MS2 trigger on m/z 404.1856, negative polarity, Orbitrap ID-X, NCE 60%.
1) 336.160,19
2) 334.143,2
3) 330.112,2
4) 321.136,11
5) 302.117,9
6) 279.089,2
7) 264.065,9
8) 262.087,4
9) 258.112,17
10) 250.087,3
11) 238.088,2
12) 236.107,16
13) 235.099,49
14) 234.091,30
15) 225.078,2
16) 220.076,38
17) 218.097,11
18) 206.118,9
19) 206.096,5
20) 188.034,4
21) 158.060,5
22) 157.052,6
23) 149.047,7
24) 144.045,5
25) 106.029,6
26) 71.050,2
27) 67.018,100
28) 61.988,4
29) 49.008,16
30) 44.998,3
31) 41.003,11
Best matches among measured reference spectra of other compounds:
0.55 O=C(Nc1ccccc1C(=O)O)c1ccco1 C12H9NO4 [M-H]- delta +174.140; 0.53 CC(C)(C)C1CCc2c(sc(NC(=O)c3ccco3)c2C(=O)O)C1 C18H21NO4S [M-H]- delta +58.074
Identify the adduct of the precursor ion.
[M-H]-
Formulas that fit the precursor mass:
C20H28ClN5O2 (-0.7 ppm), C15H29Cl2N9 (+1.4 ppm), C25H27NO4 (-2.8 ppm), C15H31ClF3N5S (-3.0 ppm); 47 CHNOPSFCl formulas within 5 ppm
Which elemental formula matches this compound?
C25H27NO4
If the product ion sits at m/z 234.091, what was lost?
C9H14O3
Notes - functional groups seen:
ester, ketone, benzene ring, furan
Output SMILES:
CCCCOC(=O)C1=C(C)NC2=C(C(=O)CC(c3ccccc3)C2)C1c1ccco1
